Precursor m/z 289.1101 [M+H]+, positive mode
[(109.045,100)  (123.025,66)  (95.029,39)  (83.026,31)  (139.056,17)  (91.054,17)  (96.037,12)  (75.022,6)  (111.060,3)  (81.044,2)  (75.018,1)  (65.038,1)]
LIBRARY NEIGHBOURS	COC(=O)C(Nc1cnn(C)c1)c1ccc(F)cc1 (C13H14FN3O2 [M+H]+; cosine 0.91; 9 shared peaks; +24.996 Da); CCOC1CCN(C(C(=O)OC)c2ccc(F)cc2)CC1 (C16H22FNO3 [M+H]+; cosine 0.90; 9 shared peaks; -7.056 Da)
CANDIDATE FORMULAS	C14H13FN4O2 (+2.0 ppm), C14H22ClO2P (-6.1 ppm), C7H18F2N6S2 (+9.0 ppm); 37 CHNOPSFCl formulas within 10 ppm
FORMULA	C14H13FN4O2
SMILES	COC(c1ccc(F)cc1)c1noc(-c2ccnn2C)n1
INSTRUMENT	Bruker timsTOF Pro 2
COLLISION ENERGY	60 eV
CCS	172.2
